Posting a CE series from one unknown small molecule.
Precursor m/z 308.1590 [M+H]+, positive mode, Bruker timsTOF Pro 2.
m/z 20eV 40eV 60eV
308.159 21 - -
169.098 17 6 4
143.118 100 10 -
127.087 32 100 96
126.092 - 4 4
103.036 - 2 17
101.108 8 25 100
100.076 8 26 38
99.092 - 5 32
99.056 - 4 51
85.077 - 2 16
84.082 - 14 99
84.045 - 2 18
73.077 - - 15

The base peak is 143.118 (C7H15N2O+) when the collision energy is low and 101.108 (C5H13N2+) when it is high.
Question: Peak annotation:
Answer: 169.098 C8H13N2O2+; 143.118 C7H15N2O+; 127.087 C6H11N2O+; 103.036 C5H5F2+; 101.108 C5H13N2+; 100.076 C5H10NO+; 99.092 C5H11N2+; 99.056 C4H7N2O+
Question: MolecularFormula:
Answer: C13H20F3N3O2
Question: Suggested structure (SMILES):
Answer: CC(=O)N1CCCN(C(=O)NCC2(C(F)(F)F)CC2)CC1
